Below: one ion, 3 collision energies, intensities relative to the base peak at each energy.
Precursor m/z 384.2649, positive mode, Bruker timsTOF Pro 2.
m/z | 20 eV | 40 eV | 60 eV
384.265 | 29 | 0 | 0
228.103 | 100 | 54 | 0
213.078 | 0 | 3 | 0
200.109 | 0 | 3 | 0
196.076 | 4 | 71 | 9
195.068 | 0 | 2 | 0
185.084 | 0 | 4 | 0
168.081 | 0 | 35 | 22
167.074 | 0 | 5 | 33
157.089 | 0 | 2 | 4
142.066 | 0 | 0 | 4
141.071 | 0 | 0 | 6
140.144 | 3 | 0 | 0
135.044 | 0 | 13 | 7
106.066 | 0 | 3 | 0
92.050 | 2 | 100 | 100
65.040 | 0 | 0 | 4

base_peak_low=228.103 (C14H14NO2+); base_peak_high=92.050 (C6H6N+)
Adduct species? [M+H]+
What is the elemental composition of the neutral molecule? C23H33N3O2
Resolved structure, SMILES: COc1cc(CNC2CC(C)(C)NC(C)(C)C2)ccc1OCc1ccncc1
